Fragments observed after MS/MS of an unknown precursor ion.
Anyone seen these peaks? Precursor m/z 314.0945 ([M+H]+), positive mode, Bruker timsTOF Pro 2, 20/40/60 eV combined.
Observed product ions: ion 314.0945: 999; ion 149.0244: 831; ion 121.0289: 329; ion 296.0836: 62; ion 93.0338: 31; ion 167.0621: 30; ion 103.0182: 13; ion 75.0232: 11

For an [M+H]+ ion, the uncharged species has mass 314.0945 - 1.0073 = 313.0872 Da.
Elemental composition C16H12FN3O3 (+3.0 ppm, RDBE 12), picked from 55 formulas within 10 ppm.
Main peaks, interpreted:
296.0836 C16H11FN3O2+, loss of water (H2O)
149.0244 C8H5O3+, loss of C8H8FN3
121.0289 C7H5O2+, loss of C9H8FN3O
93.0338 C6H5O+, loss of C10H8FN3O2
Annotated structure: 3-[(5-fluoro-1-methyl-1H-1,3-benzodiazol-2-yl)carbamoyl]benzoic acid (C16H12FN3O3), Cn1c(NC(=O)c2cccc(C(=O)O)c2)nc2cc(F)ccc21
